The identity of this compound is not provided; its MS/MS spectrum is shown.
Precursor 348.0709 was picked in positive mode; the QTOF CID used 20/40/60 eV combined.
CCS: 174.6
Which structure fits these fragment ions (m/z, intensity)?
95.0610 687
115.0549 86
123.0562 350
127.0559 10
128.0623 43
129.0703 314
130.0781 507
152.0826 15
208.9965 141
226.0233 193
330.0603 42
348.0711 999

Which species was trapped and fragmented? [M+H]+. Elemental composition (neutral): C16H18BrN3O. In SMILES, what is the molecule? Cc1cc(CC(=O)N2CCCC2c2cccc(Br)c2)n[nH]1.
